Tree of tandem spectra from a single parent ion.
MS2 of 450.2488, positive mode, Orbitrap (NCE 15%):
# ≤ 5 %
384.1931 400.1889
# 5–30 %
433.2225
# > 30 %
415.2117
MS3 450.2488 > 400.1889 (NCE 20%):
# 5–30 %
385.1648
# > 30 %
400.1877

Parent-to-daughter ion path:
C24H36NO7+ -(CH8NO)-> C23H28O6+
Q: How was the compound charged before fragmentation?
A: [M+NH4]+
Q: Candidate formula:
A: C24H32O7
Q: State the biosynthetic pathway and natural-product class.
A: Shikimates and Phenylpropanoids / Lignans / Dibenzocyclooctadienes lignans
Q: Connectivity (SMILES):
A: COc1cc2c(c(OC)c1OC)-c1c(cc(OC)c(OC)c1OC)CC(C)(O)C(C)C2
Q: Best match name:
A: Schisandrin
Q: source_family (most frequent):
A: Schisandraceae
